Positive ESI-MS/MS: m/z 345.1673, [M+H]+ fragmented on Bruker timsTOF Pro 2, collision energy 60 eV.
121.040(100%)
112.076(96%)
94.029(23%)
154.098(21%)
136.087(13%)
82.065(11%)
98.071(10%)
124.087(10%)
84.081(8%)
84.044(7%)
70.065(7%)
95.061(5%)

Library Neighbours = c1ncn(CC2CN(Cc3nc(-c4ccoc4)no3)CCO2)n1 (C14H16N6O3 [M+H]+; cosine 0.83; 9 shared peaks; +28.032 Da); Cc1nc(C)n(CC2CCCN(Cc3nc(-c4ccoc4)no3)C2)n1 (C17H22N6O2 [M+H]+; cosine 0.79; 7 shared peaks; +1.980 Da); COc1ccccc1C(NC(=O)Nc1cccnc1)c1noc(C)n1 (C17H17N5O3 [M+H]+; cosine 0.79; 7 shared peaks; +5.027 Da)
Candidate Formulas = C16H20N6O3 (+1.0 ppm), C10H21N10O2P (+4.0 ppm), C10H22F2N6O5 (-5.7 ppm), C14H27F3N2S2 (+9.4 ppm), C14H30Cl2N2O3 (-9.7 ppm); 58 CHNOPSFCl formulas within 10 ppm
Formula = C16H20N6O3
Fragments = 154.098 C7H12N3O+, 136.087 C7H10N3+, 121.040 C6H5N2O+, 112.076 C6H10NO+, 82.065 C5H8N+
Smiles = Cc1nc(C)n(CC2CN(Cc3nc(-c4ccoc4)no3)CCO2)n1
